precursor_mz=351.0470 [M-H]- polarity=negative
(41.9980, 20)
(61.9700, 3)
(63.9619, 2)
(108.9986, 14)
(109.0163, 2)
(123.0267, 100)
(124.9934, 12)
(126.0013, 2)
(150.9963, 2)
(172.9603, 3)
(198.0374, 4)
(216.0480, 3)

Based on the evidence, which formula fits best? C15H16N2O4S2
What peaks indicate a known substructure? 41.9980 = cyanate
What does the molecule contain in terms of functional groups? sulfonamide, carbamate, benzene ring, pyridine
What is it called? ethyl {4-[(3-methylphenyl)sulfanyl]-3-pyridinyl}sulfonylcarbamate
Structure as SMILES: CCOC(=O)NS(=O)(=O)c1cnccc1Sc1cccc(C)c1
Which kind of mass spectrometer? Orbitrap ID-X
Energy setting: NCE 60%
